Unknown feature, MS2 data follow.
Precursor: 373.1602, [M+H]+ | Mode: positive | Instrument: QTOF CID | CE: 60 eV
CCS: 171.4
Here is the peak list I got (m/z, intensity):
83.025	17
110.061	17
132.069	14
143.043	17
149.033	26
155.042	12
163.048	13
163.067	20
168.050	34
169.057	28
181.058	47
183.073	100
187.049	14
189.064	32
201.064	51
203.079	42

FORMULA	C15H19F3N6O2
SMILES	Cc1noc(CNC(=O)N(C)CC2CCc3nc(C(F)(F)F)cn3C2)n1
